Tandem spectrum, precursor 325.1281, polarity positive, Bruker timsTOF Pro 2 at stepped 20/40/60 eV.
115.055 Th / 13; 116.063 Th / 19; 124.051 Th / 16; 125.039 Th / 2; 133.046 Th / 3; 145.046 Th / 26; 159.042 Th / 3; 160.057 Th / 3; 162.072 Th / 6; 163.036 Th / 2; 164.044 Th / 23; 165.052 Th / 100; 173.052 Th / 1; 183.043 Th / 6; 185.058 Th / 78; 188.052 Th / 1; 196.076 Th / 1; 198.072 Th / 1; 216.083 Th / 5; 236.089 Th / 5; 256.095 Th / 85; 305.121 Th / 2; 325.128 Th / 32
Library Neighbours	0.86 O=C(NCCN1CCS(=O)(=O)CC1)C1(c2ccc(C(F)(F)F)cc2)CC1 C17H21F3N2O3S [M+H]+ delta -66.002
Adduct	[M+H]+
Candidate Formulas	C12H25ClN4S2 (-0.3 ppm), C12H16F4N4O2 (-0.4 ppm), C12H17ClN8O (-1.7 ppm), C15H15F3N4O (+3.2 ppm), C12H22ClFN4OS (+6.6 ppm); 52 CHNOPSFCl formulas within 10 ppm
Formula	C15H15F3N4O
Precursor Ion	C15H16F3N4O+
Smiles	O=C(CCn1ccnn1)NC1CC1c1ccccc1C(F)(F)F
